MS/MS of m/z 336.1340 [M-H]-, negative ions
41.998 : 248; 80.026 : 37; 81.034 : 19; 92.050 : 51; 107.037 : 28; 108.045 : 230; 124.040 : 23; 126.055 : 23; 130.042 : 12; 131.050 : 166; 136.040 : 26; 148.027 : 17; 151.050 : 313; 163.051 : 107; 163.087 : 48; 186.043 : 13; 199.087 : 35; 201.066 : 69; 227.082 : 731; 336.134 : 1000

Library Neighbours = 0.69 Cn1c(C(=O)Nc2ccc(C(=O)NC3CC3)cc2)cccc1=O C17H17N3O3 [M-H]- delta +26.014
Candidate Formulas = C14H19F4N3O2 (-0.2 ppm), C14H20ClN7O (-1.5 ppm), C12H24N3O6P (+3.0 ppm), C19H19N3O3 (-4.0 ppm); 25 CHNOPSFCl formulas within 5 ppm
Formula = C19H19N3O3
Precursor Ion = C19H18N3O3-
Fragments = 227.082 C13H11N2O2-; 163.051 C8H7N2O2-; 151.050 C7H7N2O2-; 108.045 C6H6NO-; 41.998 CNO-
Diagnostic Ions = 41.998 = cyanate
Groups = amide; benzene ring; pyridine
Smiles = C(=O)(NCCc1coc(-c2ccc(C)cc2)n1)c1ccc(=O)n(C)c1
Instrument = Orbitrap ID-X, MSn scans merged into one pseudo-MS2
Collision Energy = merged NCE 20/30/40/60
